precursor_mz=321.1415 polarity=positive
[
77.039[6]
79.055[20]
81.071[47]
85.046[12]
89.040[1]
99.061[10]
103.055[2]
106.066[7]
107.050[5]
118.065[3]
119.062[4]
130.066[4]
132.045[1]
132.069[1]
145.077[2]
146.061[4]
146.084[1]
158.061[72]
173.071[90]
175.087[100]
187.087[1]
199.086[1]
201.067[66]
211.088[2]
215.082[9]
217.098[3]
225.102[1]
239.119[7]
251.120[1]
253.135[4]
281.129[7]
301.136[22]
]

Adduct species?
[M+H]+
Which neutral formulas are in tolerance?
C17H18F2N2O2 (+1.8 ppm), C11H21ClN6O3 (-6.7 ppm), C12H21FN4O3S (+7.4 ppm); 44 CHNOPSFCl formulas within 10 ppm
Best-fit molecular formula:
C17H18F2N2O2
Assigned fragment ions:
201.067 C11H9N2O2+, 175.087 C10H11N2O+, 173.071 C10H9N2O+, 158.061 C10H8NO+, 81.071 C6H9+
Unsaturation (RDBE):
9
Which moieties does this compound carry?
amide; benzene ring
Can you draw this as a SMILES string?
Cc1coc(-c2cccc(NC(=O)CC3CCCC3(F)F)c2)n1
MS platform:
Bruker timsTOF Pro 2
Energy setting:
40 eV
CCS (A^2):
178.7
